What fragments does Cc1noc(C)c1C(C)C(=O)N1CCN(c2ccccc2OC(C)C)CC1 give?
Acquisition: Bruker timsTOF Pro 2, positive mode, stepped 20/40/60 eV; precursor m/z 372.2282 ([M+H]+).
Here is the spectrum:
| m/z | rel. int. |
|---|---|
| 82.0658 | 33 |
| 124.0762 | 49 |
| 136.0762 | 16 |
| 179.1186 | 23 |
| 221.1291 | 9 |
| 287.1400 | 5 |
| 330.1823 | 31 |
| 372.2297 | 100 |
